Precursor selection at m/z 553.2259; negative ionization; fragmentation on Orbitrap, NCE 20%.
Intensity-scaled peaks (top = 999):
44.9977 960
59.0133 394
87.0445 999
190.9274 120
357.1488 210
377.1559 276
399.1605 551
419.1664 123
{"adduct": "[M+HCOO]-", "formula": "C27H34F2O7", "precursor_ion": "C28H35F2O9-", "fragments": "87.0445 C4H7O2-, 59.0133 C2H3O2-, 44.9977 CHO2-", "class": "Pregnane steroids", "smiles": "CCCC(=O)OC1(C(=O)COC(C)=O)CCC2C3CC(F)C4=CC(=O)C=CC4(C)C3(F)C(O)CC21C", "name": "difluprednate"}
